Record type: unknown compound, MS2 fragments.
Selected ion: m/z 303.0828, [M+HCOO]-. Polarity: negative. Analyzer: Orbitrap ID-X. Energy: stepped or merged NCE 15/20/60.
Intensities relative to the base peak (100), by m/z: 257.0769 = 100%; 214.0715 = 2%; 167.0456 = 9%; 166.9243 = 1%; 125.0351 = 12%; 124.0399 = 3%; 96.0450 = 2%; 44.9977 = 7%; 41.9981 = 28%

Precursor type [M+HCOO]-; M(neutral) = 303.0828 - 44.9982 = 258.0846 Da.
Against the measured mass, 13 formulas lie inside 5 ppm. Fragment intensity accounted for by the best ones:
C8H16F2N2O3S -1.4 ppm, 83%
C10H14N2O6 -2.3 ppm, 99%
C6H10F4N6O -2.4 ppm, 94%
Most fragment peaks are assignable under C10H14N2O6, so it is kept (-2.3 ppm, RDBE 5).
Going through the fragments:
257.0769 C10H13N2O6-, loss of formic acid from the adduct (CH2O2)
167.0456 C7H7N2O3-, loss of C4H8O5
125.0351 C5H5N2O2-, loss of C6H10O6
41.9981 CNO-, loss of C10H15NO7; cyanate
Q: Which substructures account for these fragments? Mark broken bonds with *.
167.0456 *C(O)C(*)n1cc(C)c(=O)[nH]c1=O
125.0351 *n1cc(C)c(=O)[nH]c1=O
The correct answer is 5-Methyluridine, C10H14N2O6, SMILES Cc1cn(C2OC(CO)C(O)C2O)c(=O)[nH]c1=O.
Compound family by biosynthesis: Carbohydrates / Nucleosides
Reported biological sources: Ctenodiscus crispatus
